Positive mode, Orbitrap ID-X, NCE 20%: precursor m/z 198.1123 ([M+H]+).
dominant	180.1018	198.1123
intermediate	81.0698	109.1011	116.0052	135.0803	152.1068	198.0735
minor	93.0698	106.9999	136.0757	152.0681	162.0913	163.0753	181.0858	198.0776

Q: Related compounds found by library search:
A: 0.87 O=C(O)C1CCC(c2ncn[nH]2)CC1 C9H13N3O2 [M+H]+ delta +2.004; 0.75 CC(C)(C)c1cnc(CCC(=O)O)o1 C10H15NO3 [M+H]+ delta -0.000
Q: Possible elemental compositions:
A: C8H17F2NS (+0.2 ppm), C10H15NO3 (-0.9 ppm), C5H16ClN5O (+3.5 ppm)
Q: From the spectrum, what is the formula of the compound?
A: C10H15NO3
Q: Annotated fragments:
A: 180.1018 C10H14NO2+, 152.1068 C9H14NO+, 81.0698 C6H9+
Q: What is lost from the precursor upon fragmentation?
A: H2O (water) to 180.1018, CH2O2 (formic acid (or H2O + CO)) to 152.1068
Q: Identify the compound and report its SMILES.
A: O=C1CC(C(=O)O)C2CCCCC2N1
Q: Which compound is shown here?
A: 2-oxo-decahydroquinoline-4-carboxylic acid
